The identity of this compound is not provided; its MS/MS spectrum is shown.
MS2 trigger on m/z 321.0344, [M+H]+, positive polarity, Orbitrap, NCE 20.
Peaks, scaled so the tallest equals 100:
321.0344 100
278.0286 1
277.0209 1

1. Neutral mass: 320.0273
2. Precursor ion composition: C13H14BrN4O+
3. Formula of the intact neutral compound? C13H13BrN4O
4. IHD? 9
5. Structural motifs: amide, benzene ring, pyrrolidine, pyrimidine, aryl bromide
6. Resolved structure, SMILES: NC(=O)C1CCCN1c1ncnc2ccc(Br)cc12
